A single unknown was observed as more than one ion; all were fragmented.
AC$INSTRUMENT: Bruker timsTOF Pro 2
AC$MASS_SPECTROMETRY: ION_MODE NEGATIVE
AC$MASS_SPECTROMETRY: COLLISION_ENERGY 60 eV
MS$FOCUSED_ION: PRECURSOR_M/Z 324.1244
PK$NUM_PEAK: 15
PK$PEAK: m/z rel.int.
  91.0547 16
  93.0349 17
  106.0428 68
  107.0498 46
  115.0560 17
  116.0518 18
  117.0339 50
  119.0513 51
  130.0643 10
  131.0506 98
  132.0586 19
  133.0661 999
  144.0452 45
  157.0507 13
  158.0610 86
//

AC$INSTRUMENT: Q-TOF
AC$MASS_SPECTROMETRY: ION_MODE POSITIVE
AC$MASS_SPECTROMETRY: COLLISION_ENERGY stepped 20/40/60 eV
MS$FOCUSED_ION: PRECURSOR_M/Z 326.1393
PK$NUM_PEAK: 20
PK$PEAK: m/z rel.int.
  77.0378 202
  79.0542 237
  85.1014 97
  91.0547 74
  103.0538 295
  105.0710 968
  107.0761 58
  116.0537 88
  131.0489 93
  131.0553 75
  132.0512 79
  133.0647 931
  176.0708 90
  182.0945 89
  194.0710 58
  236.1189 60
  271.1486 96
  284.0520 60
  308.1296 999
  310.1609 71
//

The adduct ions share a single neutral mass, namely 325.1317 from 324.1244 as [M-H]-; 325.1320 from 326.1393 as [M+H]+.
1. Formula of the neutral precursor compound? C19H19NO4
2. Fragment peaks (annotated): from the [M-H]- precursor, 158.0610 C10H8NO-; 133.0661 C9H9O-; 131.0506 C9H7O-; 119.0513 C8H7O-; 106.0428 C7H6O-
3. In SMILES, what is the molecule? C1(C(=O)NCCc2cccc(C(=O)O)c2)COc2ccccc2C1
